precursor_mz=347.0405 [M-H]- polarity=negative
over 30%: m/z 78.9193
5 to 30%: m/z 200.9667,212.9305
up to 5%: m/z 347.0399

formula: C16H17BrN2O2
smiles: Cn1cc(NC(=O)CCCc2ccccc2)cc(Br)c1=O
instrument: Bruker timsTOF Pro 2
collision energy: 40 eV
ccs: 180.2
